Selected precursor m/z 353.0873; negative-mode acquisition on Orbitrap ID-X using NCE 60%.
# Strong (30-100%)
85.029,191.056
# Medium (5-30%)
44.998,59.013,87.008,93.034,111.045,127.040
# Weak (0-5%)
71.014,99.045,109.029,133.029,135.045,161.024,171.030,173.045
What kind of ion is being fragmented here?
[M-H]-
Proposed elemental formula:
C16H18O9
Chemical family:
Alcohols and polyols
Structural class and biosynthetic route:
Shikimates and Phenylpropanoids / Phenylpropanoids (C6-C3)
Translate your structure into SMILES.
C(=Cc1ccc(O)c(O)c1)C(=O)OC1CC(O)(C(=O)O)CC(O)C1O
